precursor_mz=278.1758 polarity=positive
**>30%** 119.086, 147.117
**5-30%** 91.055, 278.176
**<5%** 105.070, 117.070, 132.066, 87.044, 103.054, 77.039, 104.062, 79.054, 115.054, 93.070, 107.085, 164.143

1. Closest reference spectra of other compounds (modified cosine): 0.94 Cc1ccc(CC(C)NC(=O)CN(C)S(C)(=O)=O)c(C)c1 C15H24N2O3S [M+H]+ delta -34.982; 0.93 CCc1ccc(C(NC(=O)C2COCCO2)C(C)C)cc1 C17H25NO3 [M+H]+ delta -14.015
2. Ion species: [M+H]+
3. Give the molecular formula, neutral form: C16H23NO3
4. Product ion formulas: 147.117 C11H15+, 119.086 C9H11+, 117.070 C9H9+, 105.070 C8H9+, 91.055 C7H7+
5. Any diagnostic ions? 91.055 = benzyl/tropylium; 77.039 = phenyl
6. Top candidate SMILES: Cc1cc(C)cc(CC(C)NC(=O)C2COCCO2)c1
7. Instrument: Bruker timsTOF Pro 2
8. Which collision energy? 20/40/60 eV combined
9. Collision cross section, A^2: 163.6
